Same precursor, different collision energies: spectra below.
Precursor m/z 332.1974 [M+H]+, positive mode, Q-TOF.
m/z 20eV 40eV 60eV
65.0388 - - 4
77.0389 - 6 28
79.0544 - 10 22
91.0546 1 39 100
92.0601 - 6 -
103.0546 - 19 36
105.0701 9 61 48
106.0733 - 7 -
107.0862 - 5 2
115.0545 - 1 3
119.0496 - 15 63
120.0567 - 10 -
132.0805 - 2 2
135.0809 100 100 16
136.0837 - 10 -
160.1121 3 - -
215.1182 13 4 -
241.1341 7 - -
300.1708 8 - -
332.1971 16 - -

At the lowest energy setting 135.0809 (C9H11O+) is the base peak; at the highest, 91.0546 (C7H7+) is.
Fragment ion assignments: 135.0809 C9H11O+; 120.0567 C6H6N3+; 119.0496 C8H7O+; 105.0701 C8H9+; 103.0546 C8H7+; 91.0546 C7H7+; 79.0544 C6H7+; 77.0389 C6H5+. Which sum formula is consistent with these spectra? C18H25N3O3. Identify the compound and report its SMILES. CCn1cc(OC2COCC2NCc2ccc(COC)cc2)cn1.
